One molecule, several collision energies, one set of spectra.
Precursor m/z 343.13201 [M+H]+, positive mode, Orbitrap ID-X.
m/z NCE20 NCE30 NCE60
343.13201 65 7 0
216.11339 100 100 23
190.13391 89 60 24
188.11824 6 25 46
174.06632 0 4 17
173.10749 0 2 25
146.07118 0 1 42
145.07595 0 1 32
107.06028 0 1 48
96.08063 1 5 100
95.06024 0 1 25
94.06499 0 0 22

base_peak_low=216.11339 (C12H14N3O+); base_peak_high=96.08063 (C6H10N+)
{"fragments": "216.11339 C12H14N3O+; 190.13391 C11H16N3+; 188.11824 C11H14N3+; 173.10749 C11H13N2+; 145.07595 C9H9N2+; 107.06028 C6H7N2+; 96.08063 C6H10N+; 95.06024 C5H7N2+", "formula": "C18H19ClN4O", "name": "N-(2-chlorophenyl)-5-(pyridin-2-yl)-octahydropyrrolo[3,4-b]pyrrole-1-carboxamide", "smiles": "O=C(Nc1ccccc1Cl)N1CCC2CN(c3ccccn3)CC21"}
